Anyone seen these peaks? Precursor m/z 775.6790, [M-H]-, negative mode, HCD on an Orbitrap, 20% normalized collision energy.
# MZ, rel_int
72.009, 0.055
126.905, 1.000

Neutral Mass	776.6867
Formula	C15H11I4NO4
Precursor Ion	C15H10I4NO4-
Diagnostic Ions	126.905 = iodide
Class	Organic acids and derivatives > Carboxylic acids and derivatives > Amino acids, peptides, and analogues
Groups	carboxylic acid; phenol; primary amine; benzene ring
Smiles	NC(Cc1cc(I)c(Oc2cc(I)c(O)c(I)c2)c(I)c1)C(=O)O
Name	L-thyroxine
Reported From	Homo sapiens
